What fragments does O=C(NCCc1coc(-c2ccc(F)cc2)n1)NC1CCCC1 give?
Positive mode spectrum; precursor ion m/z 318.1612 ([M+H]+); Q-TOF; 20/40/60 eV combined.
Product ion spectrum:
SMALL [<5%] at m/z 86.097 [C5H12N+].
MEDIUM [5-30%] at m/z 95.029 [C6H4F+]	115.055	122.041	135.061	162.072 [C10H9FN+]	190.067 [C11H9FNO+]	318.163 [C17H21FN3O2+].
LARGE [>30%] at m/z 123.025	178.067 [C10H9FNO+]	207.093 [C11H12FN2O+]	233.073 [C12H10FN2O2+].
